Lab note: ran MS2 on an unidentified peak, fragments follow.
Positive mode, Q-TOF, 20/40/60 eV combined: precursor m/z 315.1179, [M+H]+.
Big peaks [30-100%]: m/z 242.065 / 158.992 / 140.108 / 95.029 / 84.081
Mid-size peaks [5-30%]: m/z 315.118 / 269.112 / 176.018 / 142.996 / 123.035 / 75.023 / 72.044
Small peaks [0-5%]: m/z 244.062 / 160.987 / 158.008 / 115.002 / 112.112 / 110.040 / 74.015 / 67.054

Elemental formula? C14H19FN2O3S
Substructures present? amide, sulfonamide, benzene ring, aryl fluoride
Deduced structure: CCNC(=O)C1(NS(=O)(=O)c2ccc(F)cc2)CCCC1
